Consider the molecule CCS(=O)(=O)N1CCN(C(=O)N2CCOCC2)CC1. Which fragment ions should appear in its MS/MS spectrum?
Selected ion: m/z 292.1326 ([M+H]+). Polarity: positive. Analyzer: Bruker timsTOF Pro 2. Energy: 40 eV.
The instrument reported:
(114.0555, 1.00)
(70.0297, 0.58)
(113.0716, 0.24)
(205.0649, 0.04)
(112.0636, 0.04)
(88.0765, 0.03)
(71.0608, 0.02)
CCS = 158.9
